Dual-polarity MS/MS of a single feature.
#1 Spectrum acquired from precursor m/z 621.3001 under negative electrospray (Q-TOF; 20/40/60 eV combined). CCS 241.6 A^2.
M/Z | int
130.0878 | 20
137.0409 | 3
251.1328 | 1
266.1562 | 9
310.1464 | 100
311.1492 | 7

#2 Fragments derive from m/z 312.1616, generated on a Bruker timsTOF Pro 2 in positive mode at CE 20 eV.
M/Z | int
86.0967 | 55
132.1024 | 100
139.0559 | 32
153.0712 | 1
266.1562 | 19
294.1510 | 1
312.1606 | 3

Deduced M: 311.1537 from 621.3001 as [2M-H]-, 311.1543 from 312.1616 as [M+H]+.
Formula	C16H22FNO4
Fragments	from the [2M-H]- precursor, 310.1464 C16H21FNO4-; 266.1562 C15H21FNO2-; 137.0409 C8H6FO-; 130.0878 C6H12NO2-
Smiles	COc1ccc(CCC(=O)NC(C)(C(=O)O)C(C)C)cc1F
Name	2-[3-(3-fluoro-4-methoxyphenyl)propanamido]-2,3-dimethylbutanoic acid
